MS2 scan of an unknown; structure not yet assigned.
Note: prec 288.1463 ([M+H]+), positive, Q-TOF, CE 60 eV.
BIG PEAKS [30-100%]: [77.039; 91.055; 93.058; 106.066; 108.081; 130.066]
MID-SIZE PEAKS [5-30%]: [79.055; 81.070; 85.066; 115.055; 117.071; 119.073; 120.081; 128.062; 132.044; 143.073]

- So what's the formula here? C14H17N5O2
- Molecular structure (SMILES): O=C(Nc1cccc(Cc2nn[nH]n2)c1)C1CCCCO1
- Known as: N-{3-[(2H-1,2,3,4-tetrazol-5-yl)methyl]phenyl}oxane-2-carboxamide
